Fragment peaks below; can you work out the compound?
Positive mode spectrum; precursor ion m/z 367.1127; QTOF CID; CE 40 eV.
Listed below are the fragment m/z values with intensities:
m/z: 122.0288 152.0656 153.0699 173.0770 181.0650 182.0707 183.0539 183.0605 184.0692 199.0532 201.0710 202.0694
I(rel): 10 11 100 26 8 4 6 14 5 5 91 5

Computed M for [M+H]+: 367.1127 - 1.0073 = 366.1054
Of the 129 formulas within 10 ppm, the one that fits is C17H19FN2O4S (+1.3 ppm, RDBE 9).
How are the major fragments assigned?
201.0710 C13H10FO+, loss of C4H10N2O3S
183.0605 C13H8F+, loss of C4H12N2O4S
173.0770 C12H10F+, loss of C5H10N2O4S
153.0699 C12H9+, loss of C5H11FN2O4S
122.0288 C3H8NO2S+, loss of C14H12FNO2
Substructures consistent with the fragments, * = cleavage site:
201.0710 *Cc1ccc(Oc2ccc(F)cc2)cc1
122.0288 *CN(C)S(C)(=O)=O
Annotation: CN(CC(=O)NCc1ccc(Oc2ccc(F)cc2)cc1)S(C)(=O)=O, C17H19FN2O4S
